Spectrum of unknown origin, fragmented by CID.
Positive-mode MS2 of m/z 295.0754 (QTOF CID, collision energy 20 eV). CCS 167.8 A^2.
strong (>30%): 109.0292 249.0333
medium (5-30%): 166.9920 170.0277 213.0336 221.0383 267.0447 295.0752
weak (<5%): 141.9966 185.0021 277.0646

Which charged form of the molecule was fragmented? [M+H]+
Neutral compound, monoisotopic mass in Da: 294.0674
What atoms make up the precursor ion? C13H15N2O4S+
Interpreted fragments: 249.0333 C11H9N2O3S+, 170.0277 C7H8NO2S+, 109.0292 C6H5O2+
Write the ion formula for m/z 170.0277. C7H8NO2S+
Detected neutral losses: C2H6O (ethanol) to 249.0333
Molecular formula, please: C13H14N2O4S
Calc. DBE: 8
Functional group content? ester; amide; furan; thiazole
Name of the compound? ethyl 2-{[(5-methylfuran-2-yl)formamido]methyl}-1,3-thiazole-4-carboxylate
Compound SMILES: CCOC(=O)c1csc(CNC(=O)c2ccc(C)o2)n1
